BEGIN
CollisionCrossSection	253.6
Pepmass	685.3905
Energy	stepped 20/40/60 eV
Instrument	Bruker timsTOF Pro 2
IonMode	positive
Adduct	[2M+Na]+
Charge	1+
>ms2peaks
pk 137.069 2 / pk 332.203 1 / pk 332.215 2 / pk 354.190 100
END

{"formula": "C17H25N5O2", "groups": "amide, pyrazole", "smiles": "o1c(CC)nnc1CC1CCC(NC(=O)c2c(C)nn(C)c2C)C1", "name": "N-[(1S,3R)-3-[(5-ethyl-1,3,4-oxadiazol-2-yl)methyl]cyclopentyl]-1,3,5-trimethyl-1H-pyrazole-4-carboxamide"}
